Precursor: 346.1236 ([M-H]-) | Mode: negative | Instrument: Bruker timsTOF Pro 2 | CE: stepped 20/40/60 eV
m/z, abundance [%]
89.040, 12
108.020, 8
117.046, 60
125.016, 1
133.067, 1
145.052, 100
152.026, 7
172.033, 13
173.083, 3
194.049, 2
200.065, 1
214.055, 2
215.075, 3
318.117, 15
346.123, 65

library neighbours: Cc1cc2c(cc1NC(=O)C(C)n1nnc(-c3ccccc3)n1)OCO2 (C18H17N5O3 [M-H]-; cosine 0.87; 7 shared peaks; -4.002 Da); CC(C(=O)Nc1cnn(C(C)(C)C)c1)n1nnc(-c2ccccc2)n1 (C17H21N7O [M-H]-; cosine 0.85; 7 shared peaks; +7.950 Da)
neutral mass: 347.1306
formula: C15H15F2N7O
fragments: 173.083 C9H9N4-; 172.033 C6H4F2N3O-; 152.026 C6H3FN3O-; 145.052 C7H5N4-; 108.020 C4H2N3O-
groups: amide, benzene ring, pyrazole
name: N-[1-(2,2-difluoroethyl)-1H-pyrazol-4-yl]-2-(5-phenyl-2H-1,2,3,4-tetrazol-2-yl)propanamide
smiles: CC(C(=O)Nc1cnn(CC(F)F)c1)n1nnc(-c2ccccc2)n1
